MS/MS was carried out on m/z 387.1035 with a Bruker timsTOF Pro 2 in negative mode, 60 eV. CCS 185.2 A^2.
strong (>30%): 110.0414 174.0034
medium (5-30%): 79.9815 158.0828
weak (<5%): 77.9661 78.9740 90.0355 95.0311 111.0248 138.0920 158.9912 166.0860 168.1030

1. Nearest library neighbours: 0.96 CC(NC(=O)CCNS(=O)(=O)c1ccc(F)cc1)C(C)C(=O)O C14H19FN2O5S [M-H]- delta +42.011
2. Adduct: [M-H]-
3. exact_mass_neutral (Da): 388.1104
4. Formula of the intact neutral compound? C16H21FN2O6S
5. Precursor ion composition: C16H20FN2O6S-
6. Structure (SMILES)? O=C(CCNS(=O)(=O)c1ccc(F)cc1)NC(C(=O)O)C1CCCOC1
